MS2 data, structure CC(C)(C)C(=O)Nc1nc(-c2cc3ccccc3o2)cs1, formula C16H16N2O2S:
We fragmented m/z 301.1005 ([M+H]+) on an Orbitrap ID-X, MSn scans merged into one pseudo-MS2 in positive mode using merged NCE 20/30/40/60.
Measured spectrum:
41.0385 = 3; 57.0697 = 84; 103.0541 = 2; 131.0491 = 3; 147.0262 = 9; 189.0480 = 3; 217.0431 = 23; 301.1008 = 100
